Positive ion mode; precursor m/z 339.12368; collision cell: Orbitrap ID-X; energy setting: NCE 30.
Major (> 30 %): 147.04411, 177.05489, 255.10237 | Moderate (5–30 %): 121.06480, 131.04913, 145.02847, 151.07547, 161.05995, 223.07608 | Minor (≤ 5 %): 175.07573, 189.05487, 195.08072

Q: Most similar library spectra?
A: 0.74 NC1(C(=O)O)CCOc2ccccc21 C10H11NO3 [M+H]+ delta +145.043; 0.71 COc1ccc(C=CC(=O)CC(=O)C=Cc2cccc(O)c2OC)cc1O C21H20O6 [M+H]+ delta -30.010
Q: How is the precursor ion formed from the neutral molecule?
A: [M+H]+
Q: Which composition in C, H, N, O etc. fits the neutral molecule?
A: C20H18O5
Q: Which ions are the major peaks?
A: 177.05489 C10H9O3+, 147.04411 C9H7O2+, 145.02847 C9H5O2+
Q: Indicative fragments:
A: 177.05489 = feruloyl acylium, 147.04411 = coumaroyl acylium
Q: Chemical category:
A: Phenylpropanoids and polyketides > Diarylheptanoids > Linear diarylheptanoids
Q: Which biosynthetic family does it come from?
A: Shikimates and Phenylpropanoids; Diarylheptanoids
Q: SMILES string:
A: COc1cc(C=CC(=O)CC(=O)C=Cc2ccc(O)cc2)ccc1O
Q: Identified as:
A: Demethoxycurcumin
